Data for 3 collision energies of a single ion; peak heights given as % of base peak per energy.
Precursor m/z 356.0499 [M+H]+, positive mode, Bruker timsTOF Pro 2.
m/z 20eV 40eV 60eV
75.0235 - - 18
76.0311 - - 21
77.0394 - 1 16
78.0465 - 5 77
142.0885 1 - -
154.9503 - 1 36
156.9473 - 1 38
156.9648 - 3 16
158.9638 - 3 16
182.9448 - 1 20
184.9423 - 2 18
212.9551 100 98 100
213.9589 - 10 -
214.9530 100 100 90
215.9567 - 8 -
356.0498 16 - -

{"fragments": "212.9551 C8H6BrO2+, 182.9448 C7H4BrO+, 156.9648 C6H6Br+, 154.9503 C6H4Br+, 78.0465 C6H6+, 77.0394 C6H5+, 76.0311 C6H4+, 75.0235 C6H3+", "formula": "C15H18BrNO4", "smiles": "Brc1cc2c(cc1CN1CCOC3CCOCC31)OCO2"}
